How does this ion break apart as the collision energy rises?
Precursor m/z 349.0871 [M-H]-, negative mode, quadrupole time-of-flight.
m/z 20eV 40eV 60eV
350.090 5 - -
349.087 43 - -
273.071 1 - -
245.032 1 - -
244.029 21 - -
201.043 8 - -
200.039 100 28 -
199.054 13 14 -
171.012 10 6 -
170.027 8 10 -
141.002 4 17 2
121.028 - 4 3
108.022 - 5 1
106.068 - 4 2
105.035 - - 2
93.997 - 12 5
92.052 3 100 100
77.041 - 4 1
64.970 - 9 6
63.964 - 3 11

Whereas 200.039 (C8H10NO3S-) is the most intense fragment under gentle conditions, 92.052 (C6H6N-) prevails under harsh ones.
- Main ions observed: 244.029 C9H10NO5S-, 200.039 C8H10NO3S-, 199.054 C8H11N2O2S-, 170.027 C7H8NO2S-, 141.002 C6H5O2S-, 93.997 CH4NO2S-, 92.052 C6H6N-, 63.964 O2S-
- What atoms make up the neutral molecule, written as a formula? C16H18N2O5S
- Putative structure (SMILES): COc1ccc(C(=O)O)cc1S(=O)(=O)N(C)CCc1cccnc1
